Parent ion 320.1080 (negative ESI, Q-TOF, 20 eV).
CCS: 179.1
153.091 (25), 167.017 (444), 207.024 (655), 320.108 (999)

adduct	[M-H]-
neutral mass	321.1147
formula	C15H19N3O3S
fragments	167.017 C8H7O2S-
smiles	C=Cc1ccc(S(=O)(=O)Nc2nnc(CCC(C)C)o2)cc1
